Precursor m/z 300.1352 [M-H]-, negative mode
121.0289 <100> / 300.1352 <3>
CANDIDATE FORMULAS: C16H19N3O3 (-0.5 ppm), C12H23F3NO2P (+2.1 ppm), C11H20ClN7O (+2.3 ppm); 15 CHNOPSFCl formulas within 5 ppm
FORMULA: C16H19N3O3
SMILES: CC(C)n1cc(C(=O)N2CCOc3cc(O)ccc3C2)cn1
NAME: 4-[1-(propan-2-yl)-1H-pyrazole-4-carbonyl]-2,3,4,5-tetrahydro-1,4-benzoxazepin-8-ol
INSTRUMENT: Orbitrap ID-X
COLLISION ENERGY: NCE 20
